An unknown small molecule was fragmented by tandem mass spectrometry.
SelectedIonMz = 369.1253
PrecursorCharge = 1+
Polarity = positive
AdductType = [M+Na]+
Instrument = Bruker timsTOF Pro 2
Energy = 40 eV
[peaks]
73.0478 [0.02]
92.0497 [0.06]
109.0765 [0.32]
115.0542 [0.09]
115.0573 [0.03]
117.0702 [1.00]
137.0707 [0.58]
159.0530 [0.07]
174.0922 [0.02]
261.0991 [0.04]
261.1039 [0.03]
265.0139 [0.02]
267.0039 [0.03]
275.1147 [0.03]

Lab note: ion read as [M+Na]+, so M = 369.1253 - 22.9892 = 346.1361 Da.
Mass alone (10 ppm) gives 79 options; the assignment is C18H22N2O3S, error +2.8 ppm, RDBE 9.
Annotated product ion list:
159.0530 C7H8N2NaO+, loss of C11H14O2S
137.0707 C7H9N2O+, loss of C11H13NaO2S
117.0702 C9H9+, loss of C9H13N2NaO3S
115.0542 C9H7+, loss of C9H15N2NaO3S
109.0765 C6H9N2+, loss of C12H13NaO3S
Explained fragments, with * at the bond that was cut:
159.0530 *Nc1ccc(N*)c(OC)c1
137.0707 *Nc1ccc(N*)c(OC)c1
117.0702 *C1CCc2ccccc21
115.0542 *C1CCc2ccccc21
Hit: N-{4-[(2,3-dihydro-1H-inden-1-yl)amino]-2-methoxyphenyl}ethane-1-sulfonamide, C18H22N2O3S, CCS(=O)(=O)Nc1ccc(NC2CCc3ccccc32)cc1OC
